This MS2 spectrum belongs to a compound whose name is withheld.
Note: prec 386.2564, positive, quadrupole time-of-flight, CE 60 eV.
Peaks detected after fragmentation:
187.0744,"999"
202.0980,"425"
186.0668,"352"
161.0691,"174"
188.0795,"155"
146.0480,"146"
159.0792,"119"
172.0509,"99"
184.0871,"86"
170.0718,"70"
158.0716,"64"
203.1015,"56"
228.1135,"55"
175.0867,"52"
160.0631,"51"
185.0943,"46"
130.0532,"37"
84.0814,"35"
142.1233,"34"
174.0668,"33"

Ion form [M+H]+; neutral M computed as 386.2564 - 1.0073 = 385.2491.
With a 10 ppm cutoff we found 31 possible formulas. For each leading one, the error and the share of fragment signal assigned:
C21H31N5O2 +3.5 ppm, 93%
C15H36FN5O3S -8.2 ppm, 58%
C19H30F3N5 +9.8 ppm, 83%
C23H32FN3O -9.9 ppm, 88%
Consensus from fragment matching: C21H31N5O2 (+3.5 ppm error, RDBE 9).
With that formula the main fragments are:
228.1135 C13H14N3O+, loss of C8H18N2O
202.0980 C11H12N3O+, loss of C10H20N2O
186.0668 C10H8N3O+, loss of C11H24N2O
184.0871 C11H10N3+, loss of C10H22N2O2
172.0509 C9H6N3O+, loss of C12H26N2O
170.0718 C10H8N3+, loss of C11H24N2O2
158.0716 C9H8N3+, loss of C12H24N2O2
Match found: C21H31N5O2 / COc1cccc2ncnc(N3CCN(CC4CN(C(C)C)CCO4)CC3)c12
